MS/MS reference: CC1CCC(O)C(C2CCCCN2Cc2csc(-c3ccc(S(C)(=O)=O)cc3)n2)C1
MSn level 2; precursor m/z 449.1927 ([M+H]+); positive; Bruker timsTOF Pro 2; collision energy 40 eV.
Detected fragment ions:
**tall (over 30%)** 252.015 [C11H10NO2S2+] 449.195 [C23H33N2O3S2+]
**medium (5 to 30%)** 178.160 [C12H20N+] 179.167 [C12H21N+] 180.175 [C12H22N+] 321.073 335.090 [C16H19N2O2S2+] 431.184 [C23H31N2O2S2+]
**short (up to 5%)** 81.070 [C6H9+] 95.086 [C7H11+] 163.149 [C12H19+] 196.170 [C12H22NO+] 267.027 281.042
Ion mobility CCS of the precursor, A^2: 215.2
